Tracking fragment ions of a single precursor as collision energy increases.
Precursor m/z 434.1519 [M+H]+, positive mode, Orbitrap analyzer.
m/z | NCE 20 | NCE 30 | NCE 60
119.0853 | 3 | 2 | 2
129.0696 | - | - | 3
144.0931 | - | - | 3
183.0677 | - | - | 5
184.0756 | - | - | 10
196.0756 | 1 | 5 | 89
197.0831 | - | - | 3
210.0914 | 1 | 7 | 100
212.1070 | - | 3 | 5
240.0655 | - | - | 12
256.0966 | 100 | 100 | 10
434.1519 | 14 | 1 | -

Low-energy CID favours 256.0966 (C15H14NO3+), whereas high-energy CID favours 210.0914 (C14H12NO+).
Q: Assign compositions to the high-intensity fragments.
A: 256.0966 C15H14NO3+, 240.0655 C14H10NO3+, 210.0914 C14H12NO+, 196.0756 C13H10NO+, 184.0756 C12H10NO+
Q: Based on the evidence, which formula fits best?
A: C26H24ClNO3
Q: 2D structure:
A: c1nc2ccc(OC(C)c3c(Cl)cccc3C3CC3)cc2c(C2CC2)c1C=CC(=O)O
